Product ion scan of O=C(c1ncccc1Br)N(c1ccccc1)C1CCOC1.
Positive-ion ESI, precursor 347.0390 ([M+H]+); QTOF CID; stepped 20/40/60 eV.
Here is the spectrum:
dominant [over 30%]: 155.945 [C5H3BrN+]	347.040 [C16H16BrN2O2+]	183.940 [C6H3BrNO+]
intermediate [5 to 30%]: 146.098 [C10H12N+]	173.956
minor [up to 5%]: 276.998 [C12H10BrN2O+]	258.988 [C12H8BrN2+]	76.019 [C5H2N+]
Collision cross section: 161.4
